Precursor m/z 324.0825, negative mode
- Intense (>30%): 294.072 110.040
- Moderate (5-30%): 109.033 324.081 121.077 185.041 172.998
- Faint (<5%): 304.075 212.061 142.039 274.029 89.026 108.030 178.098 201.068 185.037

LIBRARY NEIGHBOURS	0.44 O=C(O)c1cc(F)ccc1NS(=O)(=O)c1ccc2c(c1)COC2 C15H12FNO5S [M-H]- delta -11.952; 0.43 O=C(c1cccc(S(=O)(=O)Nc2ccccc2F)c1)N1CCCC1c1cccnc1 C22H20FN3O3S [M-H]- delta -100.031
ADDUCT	[M-H]-
FORMULA	C14H16FN3O3S
GROUPS	alcohol, aniline nitrogen, sulfonamide, benzene ring, imidazole, aryl fluoride
SMILES	O=S(=O)(Nc1c(F)cccc1CO)c1cn2c(n1)CCCC2
NAME	N-[2-fluoro-6-(hydroxymethyl)phenyl]-5H,6H,7H,8H-imidazo[1,2-a]pyridine-2-sulfonamide
INSTRUMENT	Bruker timsTOF Pro 2
COLLISION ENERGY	40 eV
CCS	249.5
